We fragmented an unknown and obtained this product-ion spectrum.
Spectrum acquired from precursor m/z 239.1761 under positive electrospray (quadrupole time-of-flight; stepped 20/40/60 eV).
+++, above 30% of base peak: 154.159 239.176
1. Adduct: [M+H-NH3]+
2. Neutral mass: 255.1947
3. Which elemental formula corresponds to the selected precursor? C13H23N2O2+
4. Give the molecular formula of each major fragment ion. 154.159 C10H20N+
5. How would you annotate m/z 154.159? C10H20N+
6. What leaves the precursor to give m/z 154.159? C3H3NO2
7. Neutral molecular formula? C13H25N3O2
8. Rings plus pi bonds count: 3
9. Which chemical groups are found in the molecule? amide, imide, tertiary amine, urea
10. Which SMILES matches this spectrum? CCCC1CCCN(CCC(=O)NC(N)=O)CC1
11. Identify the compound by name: [3-(4-propylazepan-1-yl)propanoyl]urea
